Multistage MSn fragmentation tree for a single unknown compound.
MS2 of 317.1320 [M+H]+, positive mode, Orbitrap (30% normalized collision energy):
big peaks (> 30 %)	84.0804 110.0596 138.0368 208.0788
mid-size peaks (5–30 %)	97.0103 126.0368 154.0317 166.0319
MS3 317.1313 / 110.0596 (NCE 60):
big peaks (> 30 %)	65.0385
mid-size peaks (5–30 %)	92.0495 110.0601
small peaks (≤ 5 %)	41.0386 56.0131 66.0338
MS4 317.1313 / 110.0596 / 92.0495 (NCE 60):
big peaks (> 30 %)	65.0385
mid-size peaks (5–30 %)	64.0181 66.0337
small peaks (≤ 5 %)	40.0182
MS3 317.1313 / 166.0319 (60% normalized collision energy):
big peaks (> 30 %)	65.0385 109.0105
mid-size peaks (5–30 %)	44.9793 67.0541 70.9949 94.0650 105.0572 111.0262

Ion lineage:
C17H21N2O2S+, minus C11H13NOS gives C6H8NO+, minus H2O gives C6H6N+
C17H21N2O2S+, minus C9H13NO gives C8H8NOS+
Give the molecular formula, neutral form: C17H20N2O2S. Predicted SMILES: Cc1cccc(OC2CCN(C(=O)Cc3cccs3)CC2)n1.
